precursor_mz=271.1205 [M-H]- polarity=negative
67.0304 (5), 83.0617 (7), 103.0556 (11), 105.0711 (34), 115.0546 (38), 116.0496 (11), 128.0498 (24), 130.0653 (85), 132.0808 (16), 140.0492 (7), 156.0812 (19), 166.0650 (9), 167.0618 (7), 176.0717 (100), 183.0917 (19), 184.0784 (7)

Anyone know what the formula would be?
C14H16N4O2
Q: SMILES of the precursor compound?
Cn1cc(CN2Cc3ccccc3CC2C(=O)O)nn1
Compound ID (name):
2-[(1-methyl-1H-1,2,3-triazol-4-yl)methyl]-1,2,3,4-tetrahydroisoquinoline-3-carboxylic acid
MS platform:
Bruker timsTOF Pro 2
CE:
40 eV
CCS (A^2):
166.2
